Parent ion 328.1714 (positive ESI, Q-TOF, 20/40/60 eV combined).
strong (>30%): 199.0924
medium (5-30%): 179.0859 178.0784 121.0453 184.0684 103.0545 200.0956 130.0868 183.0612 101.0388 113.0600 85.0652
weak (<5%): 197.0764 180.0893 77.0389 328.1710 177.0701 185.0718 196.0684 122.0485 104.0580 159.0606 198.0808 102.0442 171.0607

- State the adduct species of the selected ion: [M+H]+
- What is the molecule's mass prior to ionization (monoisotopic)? 327.1635
- Write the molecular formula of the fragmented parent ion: C20H23FNO2+
- MS2 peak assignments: 199.0924 C14H12F+; 179.0859 C14H11+; 178.0784 C11H11FO+; 130.0868 C6H12NO2+; 121.0453 C8H6F+; 113.0600 C6H9O2+; 103.0545 C8H7+; 101.0388 C8H5+
- Formula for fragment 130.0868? C6H12NO2+
- The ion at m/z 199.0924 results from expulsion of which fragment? C6H11NO2
- Diagnostic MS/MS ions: 77.0389 = phenyl
- Assigned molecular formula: C20H22FNO2
- Unsaturation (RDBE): 10
- What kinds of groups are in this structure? amide; benzene ring; aryl fluoride
- SMILES: O=C(NC(Cc1ccc(F)cc1)c1ccccc1)C1CCOCC1
- Identity: N-[2-(4-fluorophenyl)-1-phenylethyl]oxane-4-carboxamide
